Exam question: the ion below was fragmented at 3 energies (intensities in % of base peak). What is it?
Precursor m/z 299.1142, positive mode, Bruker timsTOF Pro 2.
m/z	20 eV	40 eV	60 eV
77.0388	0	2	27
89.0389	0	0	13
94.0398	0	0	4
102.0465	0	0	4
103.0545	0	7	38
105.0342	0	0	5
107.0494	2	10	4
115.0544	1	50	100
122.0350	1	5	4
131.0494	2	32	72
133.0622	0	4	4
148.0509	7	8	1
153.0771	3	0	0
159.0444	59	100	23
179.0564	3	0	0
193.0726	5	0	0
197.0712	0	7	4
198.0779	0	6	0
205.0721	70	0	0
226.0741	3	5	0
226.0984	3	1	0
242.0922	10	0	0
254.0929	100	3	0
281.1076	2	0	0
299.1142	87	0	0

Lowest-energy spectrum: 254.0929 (C14H12N3O2+) on top. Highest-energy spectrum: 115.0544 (C9H7+) on top.
What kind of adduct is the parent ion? [M+H]+. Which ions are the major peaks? 254.0929 C14H12N3O2+, 242.0922 C13H12N3O2+, 205.0721 C9H9N4O2+, 159.0444 C10H7O2+, 131.0494 C9H7O+, 115.0544 C9H7+, 103.0545 C8H7+, 89.0389 C7H5+. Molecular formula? C15H14N4O3. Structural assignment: c1(NC(=O)C2=Cc3ccccc3OC2)cnn(CC(N)=O)c1.
